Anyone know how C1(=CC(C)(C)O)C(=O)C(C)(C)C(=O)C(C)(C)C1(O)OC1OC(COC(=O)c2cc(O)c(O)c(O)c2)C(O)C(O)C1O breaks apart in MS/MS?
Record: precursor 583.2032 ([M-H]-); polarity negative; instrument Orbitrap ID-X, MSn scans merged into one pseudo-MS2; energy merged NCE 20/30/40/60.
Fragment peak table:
59.0137 209
78.0110 159
95.0137 81
107.0137 170
123.0087 287
124.0165 976
125.0243 476
139.0036 116
141.0191 54
166.9983 280
168.0063 378
169.0140 410
177.0401 45
211.0241 802
269.0291 60
270.0368 60
271.0446 999
313.0552 52
331.0651 383
583.2031 45
